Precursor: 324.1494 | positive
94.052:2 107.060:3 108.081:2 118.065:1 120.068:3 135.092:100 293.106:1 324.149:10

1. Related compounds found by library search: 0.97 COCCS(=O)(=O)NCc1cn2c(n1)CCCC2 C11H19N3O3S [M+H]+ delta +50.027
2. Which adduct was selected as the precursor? [M+H]+
3. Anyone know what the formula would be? C14H21N5O2S
4. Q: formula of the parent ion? C14H22N5O2S+
5. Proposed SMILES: c1c(S(=O)(=O)N(C)Cc2cn3c(n2)CCCC3)nc(C)n1C
6. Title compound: N-({5H,6H,7H,8H-imidazo[1,2-a]pyridin-2-yl}methyl)-N,1,2-trimethyl-1H-imidazole-4-sulfonamide
7. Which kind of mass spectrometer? Bruker timsTOF Pro 2
8. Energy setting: stepped 20/40/60 eV
9. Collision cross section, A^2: 174.6
